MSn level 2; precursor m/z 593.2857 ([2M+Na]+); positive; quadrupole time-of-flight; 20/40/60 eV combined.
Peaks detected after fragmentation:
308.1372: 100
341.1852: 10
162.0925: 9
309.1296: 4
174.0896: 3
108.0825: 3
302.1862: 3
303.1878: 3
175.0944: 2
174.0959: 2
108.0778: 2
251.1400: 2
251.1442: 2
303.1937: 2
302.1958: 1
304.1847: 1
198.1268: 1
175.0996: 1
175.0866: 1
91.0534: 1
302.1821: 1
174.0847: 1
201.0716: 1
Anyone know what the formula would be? C16H19N3O2. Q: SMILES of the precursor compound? C=C(C)CCNC(=O)c1ccc2[nH]c(=O)n(C3CC3)c2c1. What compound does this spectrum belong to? 3-cyclopropyl-N-(3-methylbut-3-en-1-yl)-2-oxo-2,3-dihydro-1H-1,3-benzodiazole-5-carboxamide.
